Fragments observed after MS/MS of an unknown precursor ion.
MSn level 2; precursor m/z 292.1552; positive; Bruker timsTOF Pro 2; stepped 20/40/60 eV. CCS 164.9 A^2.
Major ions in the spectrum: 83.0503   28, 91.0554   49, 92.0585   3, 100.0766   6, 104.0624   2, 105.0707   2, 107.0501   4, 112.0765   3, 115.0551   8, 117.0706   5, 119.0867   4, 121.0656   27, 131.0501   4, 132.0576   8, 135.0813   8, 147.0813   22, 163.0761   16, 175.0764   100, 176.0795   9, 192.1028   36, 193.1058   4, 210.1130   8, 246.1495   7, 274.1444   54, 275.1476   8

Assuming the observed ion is [M+H]+, M is 292.1552 - 1.0073 = 291.1479 Da.
For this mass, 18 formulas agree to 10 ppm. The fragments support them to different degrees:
C9H21N7O2S +0.6 ppm, 84%
C16H21NO4 +3.0 ppm, 94%
C9H18FN7O3 +8.3 ppm, 94%
Equal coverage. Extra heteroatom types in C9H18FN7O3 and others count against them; C16H21NO4 stands (+3.0 ppm, RDBE 7).
Diagnostic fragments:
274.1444 C16H20NO3+, loss of water (H2O)
192.1028 C11H14NO2+, loss of C5H8O2
175.0764 C11H11O2+, loss of C5H11NO2
147.0813 C10H11O+, loss of C6H11NO3
121.0656 C8H9O+, loss of C8H13NO3
91.0554 C7H7+, loss of C9H15NO4; benzyl/tropylium
83.0503 C5H7O+, loss of C11H15NO3
The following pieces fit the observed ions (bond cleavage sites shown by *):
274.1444 *C(=O)C(CNC(=O)C1CC1C)Cc1ccccc1OC
175.0764 *CC(Cc1ccccc1OC)C(*)=O
147.0813 *CC(*)Cc1ccccc1OC
121.0656 *Cc1ccccc1OC
The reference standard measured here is 2-[(2-methoxyphenyl)methyl]-3-[(2-methylcyclopropyl)formamido]propanoic acid, C16H21NO4, C1(C)CC1C(=O)NCC(Cc1ccccc1OC)C(=O)O.
